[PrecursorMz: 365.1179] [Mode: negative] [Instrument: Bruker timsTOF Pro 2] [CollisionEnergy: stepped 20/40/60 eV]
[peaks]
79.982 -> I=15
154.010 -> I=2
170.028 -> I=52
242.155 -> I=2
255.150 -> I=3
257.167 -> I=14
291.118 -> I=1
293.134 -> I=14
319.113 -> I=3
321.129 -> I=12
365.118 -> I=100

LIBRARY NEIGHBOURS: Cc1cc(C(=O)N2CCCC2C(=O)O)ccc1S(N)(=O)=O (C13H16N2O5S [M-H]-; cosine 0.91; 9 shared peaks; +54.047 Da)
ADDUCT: [M-H]-
CANDIDATE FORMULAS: C17H22N2O5S (+0.6 ppm), C20H19ClN4O (+1.2 ppm), C13H21F2N4O4P (-4.6 ppm); 114 CHNOPSFCl formulas within 10 ppm
FORMULA: C17H22N2O5S
SMILES: Cc1cc(C(=O)N2C(C(=O)O)CC3CCCCC32)ccc1S(N)(=O)=O
